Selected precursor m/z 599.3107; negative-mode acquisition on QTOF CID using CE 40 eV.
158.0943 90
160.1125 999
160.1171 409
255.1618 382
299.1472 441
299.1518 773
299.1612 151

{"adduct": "[2M-H]-", "formula": "C16H20N4O2", "precursor_ion": "C32H39N8O4-", "smiles": "C1CCN(Cc2cn(CC(=O)O)nn2)c2ccccc2C1C"}
